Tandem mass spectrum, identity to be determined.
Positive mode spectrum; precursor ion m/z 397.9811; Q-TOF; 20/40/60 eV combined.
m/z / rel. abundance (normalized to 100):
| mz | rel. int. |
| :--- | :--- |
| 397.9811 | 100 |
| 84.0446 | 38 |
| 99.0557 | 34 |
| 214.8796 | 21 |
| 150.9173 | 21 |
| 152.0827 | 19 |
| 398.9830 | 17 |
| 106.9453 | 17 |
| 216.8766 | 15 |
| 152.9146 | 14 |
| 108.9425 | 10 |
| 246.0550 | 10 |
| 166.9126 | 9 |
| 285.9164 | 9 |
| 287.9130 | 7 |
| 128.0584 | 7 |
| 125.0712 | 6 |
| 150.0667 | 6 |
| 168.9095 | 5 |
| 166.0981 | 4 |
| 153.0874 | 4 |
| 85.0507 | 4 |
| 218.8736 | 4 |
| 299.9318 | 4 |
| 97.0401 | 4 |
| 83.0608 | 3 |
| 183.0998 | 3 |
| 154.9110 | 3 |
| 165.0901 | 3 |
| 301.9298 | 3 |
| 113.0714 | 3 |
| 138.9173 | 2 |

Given [M+H]+, one obtains M = 397.9811 - 1.0073 = 396.9738 Da.
Tolerance 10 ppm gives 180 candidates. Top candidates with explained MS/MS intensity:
C9H14Cl2FN3O5S2 +0.6 ppm, 69%
C8H12Cl2F2N5O3PS -1.3 ppm, 70%
C11H11Cl2FN5O2PS +1.5 ppm, 67%
C12H13Cl2N3O4S2 +3.5 ppm, 72%
The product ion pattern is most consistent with C12H13Cl2N3O4S2 (mass error +3.5 ppm, RDBE 7).
Major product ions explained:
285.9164 C7H6Cl2NO3S2+, loss of C5H8N2O
246.0550 C8H12N3O4S+, loss of C4H2Cl2S
214.8796 C4HCl2O2S2+, loss of C8H13N3O2
152.0827 C7H10N3O+, loss of C5H4Cl2O3S2
150.9173 C4HCl2S+, loss of C8H13N3O4S
128.0584 C5H8N2O2+, loss of C7H6Cl2NO2S2
125.0712 C6H9N2O+, loss of C6H5Cl2NO3S2
99.0557 C4H7N2O+, loss of C8H7Cl2NO3S2
84.0446 C4H6NO+, loss of C8H8Cl2N2O3S2
These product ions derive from CCc1nnc(C2CN(S(=O)(=O)c3cc(Cl)sc3Cl)CCO2)o1, molecular formula C12H13Cl2N3O4S2.
